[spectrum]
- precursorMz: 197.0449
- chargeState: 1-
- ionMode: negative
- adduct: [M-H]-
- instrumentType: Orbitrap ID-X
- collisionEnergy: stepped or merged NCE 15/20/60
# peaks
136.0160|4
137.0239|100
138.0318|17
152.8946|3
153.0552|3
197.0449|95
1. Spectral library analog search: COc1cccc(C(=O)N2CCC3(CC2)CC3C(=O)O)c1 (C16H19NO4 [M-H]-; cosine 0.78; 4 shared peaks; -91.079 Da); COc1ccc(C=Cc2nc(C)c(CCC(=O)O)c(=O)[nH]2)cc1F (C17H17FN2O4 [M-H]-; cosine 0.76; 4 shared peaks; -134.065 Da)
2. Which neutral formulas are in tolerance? C7H12F2O2S (-2.2 ppm), C9H10O5 (-3.3 ppm), C5H6F4N4 (-3.4 ppm); 4 CHNOPSFCl formulas within 5 ppm
3. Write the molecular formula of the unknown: C9H10O5
4. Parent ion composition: C9H9O5-
5. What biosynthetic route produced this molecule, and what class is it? Shikimates and Phenylpropanoids > Phenylpropanoids (C6-C3)
6. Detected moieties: carboxylic acid, phenol, alcohol, methoxy, benzene ring
7. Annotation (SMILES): C(=O)(O)C(O)c1ccc(O)c(OC)c1
8. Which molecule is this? Vanillylmandelic acid
